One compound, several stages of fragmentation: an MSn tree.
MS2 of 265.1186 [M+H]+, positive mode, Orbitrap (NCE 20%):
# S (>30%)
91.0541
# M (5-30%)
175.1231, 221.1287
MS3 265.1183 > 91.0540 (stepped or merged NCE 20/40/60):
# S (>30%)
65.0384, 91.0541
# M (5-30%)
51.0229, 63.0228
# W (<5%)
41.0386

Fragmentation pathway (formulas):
C13H17N2O4+ -(C6H10N2O4)-> C7H7+
Formula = C13H16N2O4
Smiles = O=C(O)C1CCCN(C(=O)OCc2ccccc2)N1
